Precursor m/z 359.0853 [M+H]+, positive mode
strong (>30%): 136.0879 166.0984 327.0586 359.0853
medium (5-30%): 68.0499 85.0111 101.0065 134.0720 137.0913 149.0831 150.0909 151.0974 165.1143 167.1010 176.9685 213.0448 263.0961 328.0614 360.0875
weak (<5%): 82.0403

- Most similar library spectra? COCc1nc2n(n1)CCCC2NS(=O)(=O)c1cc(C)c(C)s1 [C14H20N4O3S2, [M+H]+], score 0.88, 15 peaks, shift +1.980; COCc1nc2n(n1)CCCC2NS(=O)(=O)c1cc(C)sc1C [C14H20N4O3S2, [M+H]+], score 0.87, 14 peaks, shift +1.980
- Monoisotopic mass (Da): 358.0769
- Which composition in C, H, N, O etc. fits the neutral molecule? C13H18N4O4S2
- What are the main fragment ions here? 327.0586 C12H15N4O3S2+; 166.0984 C8H12N3O+; 149.0831 C7H9N4+; 136.0879 C7H10N3+; 134.0720 C7H8N3+
- Which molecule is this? 3-methoxy-N-[2-(methoxymethyl)-5H,6H,7H,8H-[1,2,4]triazolo[1,5-a]pyridin-8-yl]thiophene-2-sulfonamide
- Structure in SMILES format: COCc1nc2n(n1)CCCC2NS(=O)(=O)c1sccc1OC
- Instrument: Bruker timsTOF Pro 2
- Energy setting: stepped 20/40/60 eV
- Collision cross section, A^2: 177.4
